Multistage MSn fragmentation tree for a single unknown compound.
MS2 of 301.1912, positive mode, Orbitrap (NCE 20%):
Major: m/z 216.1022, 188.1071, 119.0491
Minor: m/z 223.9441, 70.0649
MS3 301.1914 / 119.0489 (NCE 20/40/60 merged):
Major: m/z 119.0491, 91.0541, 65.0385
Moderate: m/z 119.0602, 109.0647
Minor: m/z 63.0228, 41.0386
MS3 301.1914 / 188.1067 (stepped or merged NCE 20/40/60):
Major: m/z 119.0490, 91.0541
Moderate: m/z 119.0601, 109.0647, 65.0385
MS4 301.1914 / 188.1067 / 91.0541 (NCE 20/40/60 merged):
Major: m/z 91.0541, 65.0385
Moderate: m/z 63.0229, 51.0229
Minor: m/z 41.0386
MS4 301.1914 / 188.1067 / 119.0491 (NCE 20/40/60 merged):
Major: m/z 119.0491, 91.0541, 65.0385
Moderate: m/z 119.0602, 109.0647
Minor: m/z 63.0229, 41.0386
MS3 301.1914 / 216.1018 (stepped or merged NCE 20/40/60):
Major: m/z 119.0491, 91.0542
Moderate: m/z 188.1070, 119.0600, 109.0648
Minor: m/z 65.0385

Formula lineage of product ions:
C18H25N2O2+, minus C10H18N2O gives C8H7O+
C18H25N2O2+, minus C6H11NO gives C12H14NO+, minus C5H7NO gives C7H7+
C18H25N2O2+, minus C6H11NO gives C12H14NO+, minus C4H7N gives C8H7O+
C18H25N2O2+, minus C5H11N gives C13H14NO2+
ADDUCT	[M+H]+
FORMULA	C18H24N2O2
NAME	N-cyclopentyl-1-(4-methylbenzoyl)pyrrolidine-2-carboxamide
SMILES	Cc1ccc(C(=O)N2CCCC2C(=O)NC2CCCC2)cc1
